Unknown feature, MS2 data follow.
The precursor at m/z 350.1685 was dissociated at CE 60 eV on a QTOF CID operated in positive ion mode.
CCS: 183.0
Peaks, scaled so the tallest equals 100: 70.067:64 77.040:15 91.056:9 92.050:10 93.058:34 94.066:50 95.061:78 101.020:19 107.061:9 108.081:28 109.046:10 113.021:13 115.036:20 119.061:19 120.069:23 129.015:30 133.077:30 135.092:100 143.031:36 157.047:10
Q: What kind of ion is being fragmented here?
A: [M+H]+
Q: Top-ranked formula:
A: C18H21F2N3O2
Q: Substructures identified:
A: amide, benzene ring, pyrrolidine, pyrazole, aryl fluoride
Q: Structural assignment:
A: Cn1cc(C2CCCN2C(=O)CCCOc2ccc(F)cc2F)cn1
